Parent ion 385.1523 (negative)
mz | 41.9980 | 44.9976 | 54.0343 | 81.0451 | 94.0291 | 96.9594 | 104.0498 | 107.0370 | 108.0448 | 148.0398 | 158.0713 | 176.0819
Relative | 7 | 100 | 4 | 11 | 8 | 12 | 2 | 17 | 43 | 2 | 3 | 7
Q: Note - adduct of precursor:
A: [M+HCOO]-
Q: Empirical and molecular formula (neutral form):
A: C18H20N4O3
Q: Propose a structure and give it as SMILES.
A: CCOc1ccccc1NC(=O)NCc1ccc(-c2ccnn2C)o1
Q: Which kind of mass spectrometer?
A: Orbitrap ID-X
Q: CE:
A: 60% (normalized)
